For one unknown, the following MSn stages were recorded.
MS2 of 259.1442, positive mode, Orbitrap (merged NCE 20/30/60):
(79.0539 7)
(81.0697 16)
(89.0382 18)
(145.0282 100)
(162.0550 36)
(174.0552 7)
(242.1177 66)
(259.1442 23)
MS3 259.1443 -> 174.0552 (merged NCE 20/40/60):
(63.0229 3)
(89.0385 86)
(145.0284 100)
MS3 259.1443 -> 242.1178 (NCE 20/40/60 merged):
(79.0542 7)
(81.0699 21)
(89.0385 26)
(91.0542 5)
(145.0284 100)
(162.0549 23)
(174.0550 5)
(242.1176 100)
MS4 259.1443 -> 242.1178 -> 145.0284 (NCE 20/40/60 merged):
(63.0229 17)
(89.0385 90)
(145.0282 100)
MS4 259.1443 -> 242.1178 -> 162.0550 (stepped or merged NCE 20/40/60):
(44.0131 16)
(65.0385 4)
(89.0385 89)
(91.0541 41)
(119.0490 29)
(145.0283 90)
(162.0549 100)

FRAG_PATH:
C15H19N2O2+ -(C5H11N)-> C10H8NO2+
C15H19N2O2+ -(H3N)-> C15H16NO2+ -(C6H11N)-> C9H5O2+
C15H19N2O2+ -(H3N)-> C15H16NO2+ -(C6H8)-> C9H8NO2+
Q: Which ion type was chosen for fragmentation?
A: [M+H]+
Q: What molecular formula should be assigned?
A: C15H18N2O2
Q: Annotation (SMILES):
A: NCC1CCCC1NC(=O)c1cc2ccccc2o1
